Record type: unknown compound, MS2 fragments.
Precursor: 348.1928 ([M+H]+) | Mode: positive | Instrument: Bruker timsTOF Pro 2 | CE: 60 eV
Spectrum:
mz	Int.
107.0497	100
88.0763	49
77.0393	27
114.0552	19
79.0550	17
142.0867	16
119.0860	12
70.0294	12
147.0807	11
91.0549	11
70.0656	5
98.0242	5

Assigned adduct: [M+H]+. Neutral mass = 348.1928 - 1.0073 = 347.1855 Da.
Mass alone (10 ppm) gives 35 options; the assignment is C18H25N3O4, error +2.9 ppm, RDBE 8.
Reading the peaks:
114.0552 C5H8NO2+, loss of C13H18N2O2
107.0497 C7H7O+, loss of C11H19N3O3
88.0763 C4H10NO+, loss of C14H16N2O3
79.0550 C6H7+, loss of C12H19N3O4
77.0393 C6H5+, loss of C12H21N3O4; phenyl
Annotation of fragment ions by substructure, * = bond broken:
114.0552 *C(=O)N1CCOCC1
107.0497 *Cc1ccccc1O*
88.0763 *N1CCOCC1
79.0550 *c1ccccc1*
Answer: C18H25N3O4, CC1CN(C(=O)NCCC(=O)N2CCOCC2)Cc2ccccc2O1
The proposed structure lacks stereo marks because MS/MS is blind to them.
